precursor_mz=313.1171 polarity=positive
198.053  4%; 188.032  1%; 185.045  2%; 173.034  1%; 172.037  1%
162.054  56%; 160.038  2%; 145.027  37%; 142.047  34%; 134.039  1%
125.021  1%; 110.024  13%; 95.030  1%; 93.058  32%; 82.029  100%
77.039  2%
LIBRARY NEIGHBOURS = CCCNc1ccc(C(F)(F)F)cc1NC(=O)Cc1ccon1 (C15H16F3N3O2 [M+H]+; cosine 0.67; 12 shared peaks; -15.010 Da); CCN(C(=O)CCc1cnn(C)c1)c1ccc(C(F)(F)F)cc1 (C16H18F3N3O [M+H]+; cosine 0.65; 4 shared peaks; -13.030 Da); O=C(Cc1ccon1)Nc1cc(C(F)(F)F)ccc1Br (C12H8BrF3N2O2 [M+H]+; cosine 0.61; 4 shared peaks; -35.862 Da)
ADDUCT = [M+H]+
NEUTRAL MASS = 312.1086
FORMULA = C15H15F3N2O2
FRAGMENTS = 162.054 C7H7F3N+; 145.027 C7H4F3+; 110.024 C5H4NO2+
SMILES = c1(C(F)(F)F)cccc(N(C(=O)Cc2ccon2)C(C)C)c1
INSTRUMENT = Bruker timsTOF Pro 2
COLLISION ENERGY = 60 eV
